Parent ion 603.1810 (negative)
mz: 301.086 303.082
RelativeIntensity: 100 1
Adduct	[2M-H]-
Formula	C12H18N2O5S
Fragments	301.086 C12H17N2O5S-
Instrument	Bruker timsTOF Pro 2
Collision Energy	20 eV
Ccs	224.1
